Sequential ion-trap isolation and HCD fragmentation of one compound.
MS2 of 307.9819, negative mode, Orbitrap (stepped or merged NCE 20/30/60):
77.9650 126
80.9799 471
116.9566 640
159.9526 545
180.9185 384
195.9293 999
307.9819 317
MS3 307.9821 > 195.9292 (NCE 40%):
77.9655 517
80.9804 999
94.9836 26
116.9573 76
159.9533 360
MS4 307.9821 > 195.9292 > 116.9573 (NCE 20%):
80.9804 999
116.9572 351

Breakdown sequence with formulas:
C10H11ClNO4S2- -(C6H8O2)-> C4H3ClNO2S2- -(HNO2S)-> C4H2ClS-
Which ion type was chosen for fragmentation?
[M-H]-
Neutral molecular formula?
C10H12ClNO4S2
Any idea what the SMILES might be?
O=C(O)C1(NS(=O)(=O)c2ccc(Cl)s2)CCCC1
